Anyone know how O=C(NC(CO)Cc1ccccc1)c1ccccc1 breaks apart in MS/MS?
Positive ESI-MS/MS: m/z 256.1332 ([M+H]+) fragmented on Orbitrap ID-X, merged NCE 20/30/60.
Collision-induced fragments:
{"mzs": [53.038, 77.038, 91.054, 95.049, 105.033, 115.054, 117.070, 122.060, 134.096, 238.123, 239.107, 256.133],
 "intensities": [4, 16, 25, 30, 100, 5, 40, 3, 30, 15, 5, 14],
 "label": ["", "C6H5+", "C7H7+", "", "C7H5O+", "C9H7+", "C9H9+", "C7H8NO+", "C9H12N+", "C16H16NO+", "C16H15O2+", "C16H18NO2+"]}
